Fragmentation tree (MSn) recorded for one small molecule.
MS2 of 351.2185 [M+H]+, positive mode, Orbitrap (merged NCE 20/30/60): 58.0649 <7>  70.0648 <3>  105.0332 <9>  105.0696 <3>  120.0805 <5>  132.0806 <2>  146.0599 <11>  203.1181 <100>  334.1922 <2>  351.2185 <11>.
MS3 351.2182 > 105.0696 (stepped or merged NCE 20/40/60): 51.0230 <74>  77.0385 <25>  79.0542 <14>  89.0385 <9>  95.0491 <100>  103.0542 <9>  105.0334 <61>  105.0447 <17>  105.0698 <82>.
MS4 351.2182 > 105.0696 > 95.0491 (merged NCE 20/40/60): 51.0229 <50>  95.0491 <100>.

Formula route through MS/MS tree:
C21H27N4O+ -(C13H18N4O)-> C8H9+
Formula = C21H26N4O
Smiles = CN1CCN(c2ccc(C(=O)Nc3ccc(C4CC4N)cc3)cc2)CC1
